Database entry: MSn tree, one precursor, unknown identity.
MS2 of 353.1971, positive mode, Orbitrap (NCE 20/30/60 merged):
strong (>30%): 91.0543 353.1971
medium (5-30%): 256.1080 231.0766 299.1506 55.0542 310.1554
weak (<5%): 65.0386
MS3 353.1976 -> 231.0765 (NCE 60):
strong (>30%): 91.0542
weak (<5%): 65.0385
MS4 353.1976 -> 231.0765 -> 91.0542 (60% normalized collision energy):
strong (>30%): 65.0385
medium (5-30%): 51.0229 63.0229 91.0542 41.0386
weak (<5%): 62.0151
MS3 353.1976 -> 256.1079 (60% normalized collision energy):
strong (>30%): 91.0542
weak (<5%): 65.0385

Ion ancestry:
C20H25N4O2+ -(C6H11N)-> C14H14N3O2+
- How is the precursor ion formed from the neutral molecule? [M+H]+
- Identify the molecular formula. C20H24N4O2
- SMILES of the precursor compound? O=C(c1cnc(OCc2ccccc2)cn1)N1CCN(CC2CC2)CC1
